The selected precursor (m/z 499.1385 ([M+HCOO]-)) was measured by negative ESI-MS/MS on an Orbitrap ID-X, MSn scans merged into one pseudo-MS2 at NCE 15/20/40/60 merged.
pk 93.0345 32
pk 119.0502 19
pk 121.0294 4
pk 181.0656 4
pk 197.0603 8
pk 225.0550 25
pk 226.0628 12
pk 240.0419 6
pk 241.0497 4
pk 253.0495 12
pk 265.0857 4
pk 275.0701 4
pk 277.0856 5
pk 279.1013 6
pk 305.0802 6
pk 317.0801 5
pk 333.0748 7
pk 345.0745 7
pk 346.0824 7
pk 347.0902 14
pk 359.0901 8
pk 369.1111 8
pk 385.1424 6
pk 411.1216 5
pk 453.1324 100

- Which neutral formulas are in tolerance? C15H33Cl2FN4O2S2 (-0.7 ppm), C15H26F4N2O7S (+1.3 ppm), C11H25F3N8O4S2 (+2.4 ppm), C15H20FN10O4P (+2.7 ppm), C28H22O6 (-3.0 ppm); 149 CHNOPSFCl formulas within 5 ppm
- Chemical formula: C28H22O6
- Major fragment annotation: 453.1324 C28H21O6-; 347.0902 C21H15O5-; 225.0550 C14H9O3-; 119.0502 C8H7O-; 93.0345 C6H5O-
- Compound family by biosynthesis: Shikimates and Phenylpropanoids / Stilbenoids / Oligomeric stibenes
- Suggested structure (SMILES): Oc1ccc(C=Cc2cc(O)cc3c2C(c2cc(O)cc(O)c2)C(c2ccc(O)cc2)O3)cc1
- Name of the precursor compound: Epsilon-viniferin
- Which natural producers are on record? Vitis vinifera, Gnetum parvifolium and 41 more
